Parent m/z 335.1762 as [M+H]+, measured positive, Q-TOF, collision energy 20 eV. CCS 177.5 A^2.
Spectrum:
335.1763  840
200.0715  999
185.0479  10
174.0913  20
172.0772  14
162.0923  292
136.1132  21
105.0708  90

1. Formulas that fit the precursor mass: C21H22N2O2 (+2.4 ppm), C16H22F4N2O (+6.3 ppm), C17H28ClFO3 (-6.5 ppm), C15H27ClN2O4 (+8.9 ppm), C19H21F3N2 (+9.7 ppm); 40 CHNOPSFCl formulas within 10 ppm
2. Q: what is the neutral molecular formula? C21H22N2O2
3. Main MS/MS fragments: 200.0715 C12H10NO2+, 162.0923 C10H12NO+, 105.0708 C8H9+
4. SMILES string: COc1ccccc1-c1c[nH]cc1C(=O)N(C)CCc1ccccc1
